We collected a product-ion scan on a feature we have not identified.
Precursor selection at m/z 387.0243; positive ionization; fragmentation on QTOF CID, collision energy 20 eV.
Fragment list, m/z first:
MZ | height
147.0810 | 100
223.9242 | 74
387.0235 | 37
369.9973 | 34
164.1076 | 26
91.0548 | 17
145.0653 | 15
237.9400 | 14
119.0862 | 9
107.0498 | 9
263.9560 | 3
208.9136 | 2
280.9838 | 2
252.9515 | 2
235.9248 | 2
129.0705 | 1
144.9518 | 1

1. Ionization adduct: [M+H]+
2. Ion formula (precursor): C15H16ClN2O4S2+
3. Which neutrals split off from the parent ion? H3N (ammonia) to 369.9973
4. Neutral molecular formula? C15H15ClN2O4S2
5. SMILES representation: S(N)(=O)(=O)c1sc(Cl)cc1C(=O)N1CC(COc2ccccc2)C1
